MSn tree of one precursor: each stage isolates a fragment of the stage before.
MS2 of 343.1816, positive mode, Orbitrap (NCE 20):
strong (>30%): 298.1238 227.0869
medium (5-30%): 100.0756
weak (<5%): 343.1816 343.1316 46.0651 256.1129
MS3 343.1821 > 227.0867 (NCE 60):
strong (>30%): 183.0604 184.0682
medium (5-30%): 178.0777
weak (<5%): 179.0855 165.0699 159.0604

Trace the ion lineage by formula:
C20H24FN2O2+ -(C5H12N2O)-> C15H12FO+
- Name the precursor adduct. [M+H]+
- Assigned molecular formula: C20H23FN2O2
- Structure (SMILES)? c1(F)cc(-c2ccc(C)c(C)c2)ccc1C(=O)NCCC(=O)N(C)C
